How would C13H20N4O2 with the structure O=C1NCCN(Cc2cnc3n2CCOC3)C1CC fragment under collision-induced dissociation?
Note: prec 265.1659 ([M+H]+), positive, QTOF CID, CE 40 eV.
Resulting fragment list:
* 70.0650;24
* 81.0446;82
* 82.0647;28
* 84.0678;31
* 84.0805;146
* 95.0606;144
* 96.0813;41
* 109.0758;41
* 113.1077;512
* 125.0711;999
* 137.0711;269
* 141.1023;47
Collision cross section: 162.2
